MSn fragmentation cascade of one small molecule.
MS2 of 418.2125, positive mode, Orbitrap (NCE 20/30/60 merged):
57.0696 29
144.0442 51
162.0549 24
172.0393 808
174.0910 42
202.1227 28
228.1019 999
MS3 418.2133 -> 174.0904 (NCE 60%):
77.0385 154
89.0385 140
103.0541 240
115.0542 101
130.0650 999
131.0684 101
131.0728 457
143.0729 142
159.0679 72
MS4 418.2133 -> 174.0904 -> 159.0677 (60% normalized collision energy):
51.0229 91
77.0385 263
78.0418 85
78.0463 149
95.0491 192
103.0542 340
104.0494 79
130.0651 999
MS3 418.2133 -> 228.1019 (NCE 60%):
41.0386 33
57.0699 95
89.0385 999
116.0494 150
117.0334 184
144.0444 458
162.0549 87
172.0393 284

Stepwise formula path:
C25H28N3O3+ -(C14H16N2O2)-> C11H12NO+ -(CH3)-> C10H9NO+
C25H28N3O3+ -(C11H14N2O)-> C14H14NO2+
Question: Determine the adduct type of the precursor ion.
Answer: [M+H]+
Question: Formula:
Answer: C25H27N3O3
Question: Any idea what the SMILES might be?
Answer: COc1ccc2[nH]cc(CCNC(=O)c3cn(CC(C)C)c(=O)c4ccccc34)c2c1
